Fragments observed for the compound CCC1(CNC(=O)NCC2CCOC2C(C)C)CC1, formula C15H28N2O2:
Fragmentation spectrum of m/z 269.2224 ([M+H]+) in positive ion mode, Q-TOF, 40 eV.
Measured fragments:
High | 67.0548 [C5H7+], 81.0704 [C6H9+], 83.0859 [C6H11+], 100.1127 [C6H14N+], 109.1020 [C8H13+]
Mid | 71.0500 [C4H7O+], 79.0546 [C6H7+], 85.0396 [C3H5N2O+], 107.0867 [C8H11+], 126.1287 [C8H16N+], 127.1128 [C8H15O+], 128.1093 [C7H14NO+], 144.1388 [C8H18NO+]
Low | 65.0390 [C5H5+], 69.0702 [C5H9+], 70.0654 [C4H8N+], 85.0648 [C5H9O+], 95.0873 [C7H11+], 97.1022 [C7H13+], 98.0967 [C6H12N+]
CCS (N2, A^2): 167.9
